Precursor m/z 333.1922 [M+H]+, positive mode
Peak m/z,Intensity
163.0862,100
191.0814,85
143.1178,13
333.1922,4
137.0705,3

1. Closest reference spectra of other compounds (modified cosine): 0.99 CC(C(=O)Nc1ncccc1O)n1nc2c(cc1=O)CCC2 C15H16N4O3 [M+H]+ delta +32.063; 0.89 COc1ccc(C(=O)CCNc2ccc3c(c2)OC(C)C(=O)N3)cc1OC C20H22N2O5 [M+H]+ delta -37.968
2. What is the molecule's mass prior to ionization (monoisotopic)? 332.1848
3. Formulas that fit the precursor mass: C17H24N4O3 (+0.2 ppm), C9H26ClFN8O2 (-0.6 ppm), C17H32O2S2 (+1.7 ppm), C12H24F4N4O2 (+4.2 ppm); 15 CHNOPSFCl formulas within 5 ppm
4. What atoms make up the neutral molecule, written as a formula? C17H24N4O3
5. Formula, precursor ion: C17H25N4O3+
6. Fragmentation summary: 191.0814 C10H11N2O2+, 163.0862 C9H11N2O+, 143.1178 C7H15N2O+
7. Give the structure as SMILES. CC(C(=O)NCCCN1CCCC1=O)n1nc2c(cc1=O)CCC2
8. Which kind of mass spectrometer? Orbitrap ID-X
9. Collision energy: stepped or merged NCE 15/20/60
